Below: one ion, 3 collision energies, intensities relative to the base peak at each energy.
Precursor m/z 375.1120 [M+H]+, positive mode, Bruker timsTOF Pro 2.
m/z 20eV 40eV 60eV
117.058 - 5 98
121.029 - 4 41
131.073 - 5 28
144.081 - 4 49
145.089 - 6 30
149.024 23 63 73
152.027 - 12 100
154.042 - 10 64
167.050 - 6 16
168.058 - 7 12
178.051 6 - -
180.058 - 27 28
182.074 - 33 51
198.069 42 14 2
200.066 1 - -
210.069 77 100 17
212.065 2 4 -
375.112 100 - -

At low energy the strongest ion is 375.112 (C19H20ClN2O4+), but at high energy 152.027 (C8H7ClN+) outgrows it.
FRAGMENTS: 210.069 C11H13ClNO+; 198.069 C10H13ClNO+; 182.074 C10H13ClN+; 180.058 C10H11ClN+; 168.058 C9H11ClN+; 154.042 C8H9ClN+; 152.027 C8H7ClN+; 149.024 C8H5O3+
FORMULA: C19H19ClN2O4
SMILES: O=C(O)c1ccc(C(=O)NCc2cc(Cl)ccc2N2CCOCC2)cc1
NAME: 4-({[5-chloro-2-(morpholin-4-yl)phenyl]methyl}carbamoyl)benzoic acid
